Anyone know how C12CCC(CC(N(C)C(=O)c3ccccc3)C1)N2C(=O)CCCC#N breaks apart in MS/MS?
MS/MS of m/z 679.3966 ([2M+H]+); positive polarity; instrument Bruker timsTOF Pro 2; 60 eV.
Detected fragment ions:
strong (>30%): 110.0973 [C7H12N+] 96.0821 [C6H10N+] 205.1345 [C12H17N2O+] 340.2027 [C20H26N3O2+] 84.0815 [C5H10N+]
medium (5-30%): 136.0757 [C8H10NO+] 93.0702 [C7H9+] 105.0348 [C7H5O+]
